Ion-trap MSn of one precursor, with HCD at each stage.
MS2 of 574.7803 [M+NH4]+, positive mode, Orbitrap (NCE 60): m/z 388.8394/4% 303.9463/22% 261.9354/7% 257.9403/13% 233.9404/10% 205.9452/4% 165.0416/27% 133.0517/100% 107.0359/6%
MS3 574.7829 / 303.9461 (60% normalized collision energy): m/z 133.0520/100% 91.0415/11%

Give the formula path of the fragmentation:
C9H10I3N2O3+, minus H3I2N gives C9H7INO3+
Question: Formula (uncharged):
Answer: C9H6I3NO3
Question: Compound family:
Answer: Benzoic acids and derivatives
Question: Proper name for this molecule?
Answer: Acetrizoic acid
Question: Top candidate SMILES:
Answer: c1(C(=O)O)c(I)cc(I)c(NC(C)=O)c1I
